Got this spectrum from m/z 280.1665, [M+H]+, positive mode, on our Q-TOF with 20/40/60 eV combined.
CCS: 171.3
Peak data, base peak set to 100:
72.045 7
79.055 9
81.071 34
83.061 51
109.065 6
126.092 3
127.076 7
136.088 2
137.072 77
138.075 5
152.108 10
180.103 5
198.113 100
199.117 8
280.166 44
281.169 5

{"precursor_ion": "C14H22N3O3+", "fragments": "198.113 C10H16NO3+; 152.108 C9H14NO+; 137.072 C7H9N2O+; 127.076 C7H11O2+; 83.061 C4H7N2+; 81.071 C6H9+; 79.055 C6H7+; 72.045 C3H6NO+", "formula": "C14H21N3O3", "name": "4-[3-(4-methyl-1H-pyrazol-1-yl)propanamido]cyclohexane-1-carboxylic acid", "smiles": "Cc1cnn(CCC(=O)NC2CCC(C(=O)O)CC2)c1"}
